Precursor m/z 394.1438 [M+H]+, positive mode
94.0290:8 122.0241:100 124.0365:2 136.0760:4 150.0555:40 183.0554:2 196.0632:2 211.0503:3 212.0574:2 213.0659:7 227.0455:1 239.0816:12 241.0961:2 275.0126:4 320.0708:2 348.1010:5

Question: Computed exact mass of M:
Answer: 393.1358
Question: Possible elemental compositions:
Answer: C11H23N9O3S2 (0.0 ppm), C18H23N3O5S (+1.7 ppm), C21H28ClNS2 (+3.4 ppm), C12H25F2N3O7S (-4.1 ppm); 128 CHNOPSFCl formulas within 10 ppm
Question: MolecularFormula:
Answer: C18H23N3O5S
Question: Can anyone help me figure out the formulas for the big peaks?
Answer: 239.0816 C14H11N2O2+; 150.0555 C8H8NO2+; 122.0241 C6H4NO2+
Question: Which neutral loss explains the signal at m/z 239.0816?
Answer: C4H13NO3S
Question: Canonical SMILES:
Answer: CCOc1ccc(NC(=O)c2cccnc2OCC)cc1S(=O)(=O)N(C)C
Question: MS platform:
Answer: Bruker timsTOF Pro 2
Question: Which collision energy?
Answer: 40 eV
Question: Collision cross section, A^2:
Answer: 183.2
